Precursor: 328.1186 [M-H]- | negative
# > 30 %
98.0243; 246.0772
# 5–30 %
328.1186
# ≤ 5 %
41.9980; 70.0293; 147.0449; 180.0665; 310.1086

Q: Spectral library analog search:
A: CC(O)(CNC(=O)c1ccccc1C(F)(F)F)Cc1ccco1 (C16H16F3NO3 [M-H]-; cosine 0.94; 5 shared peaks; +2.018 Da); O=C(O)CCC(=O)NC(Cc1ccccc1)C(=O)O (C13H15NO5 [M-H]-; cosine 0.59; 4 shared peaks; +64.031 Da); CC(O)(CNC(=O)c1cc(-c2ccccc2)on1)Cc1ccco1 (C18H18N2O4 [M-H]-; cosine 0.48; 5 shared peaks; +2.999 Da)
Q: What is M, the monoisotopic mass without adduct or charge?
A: 329.1263
Q: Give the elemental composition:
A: C18H19NO5
Q: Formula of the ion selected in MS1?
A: C18H18NO5-
Q: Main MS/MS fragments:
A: 310.1086 C18H16NO4-; 246.0772 C13H12NO4-; 147.0449 C9H7O2-; 98.0243 C4H4NO2-; 41.9980 CNO-
Q: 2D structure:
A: COc1cccc2cc(C(=O)NCC(C)(O)Cc3ccco3)oc12
Q: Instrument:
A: Orbitrap ID-X
Q: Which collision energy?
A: NCE 20%
